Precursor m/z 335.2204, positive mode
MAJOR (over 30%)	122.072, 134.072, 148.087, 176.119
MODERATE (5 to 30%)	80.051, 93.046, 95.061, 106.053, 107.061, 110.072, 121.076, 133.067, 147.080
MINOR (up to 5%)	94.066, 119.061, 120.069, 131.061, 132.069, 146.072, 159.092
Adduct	[M+H]+
Formula	C16H26N6O2
Name	N-(2-acetamidoethyl)-2-{[1-(6-methylpyridazin-3-yl)piperidin-3-yl]amino}acetamide
Smiles	C1C(NCC(=O)NCCNC(C)=O)CCCN1c1ccc(C)nn1
Instrument	Bruker timsTOF Pro 2
Collision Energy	60 eV
Ccs	180.7
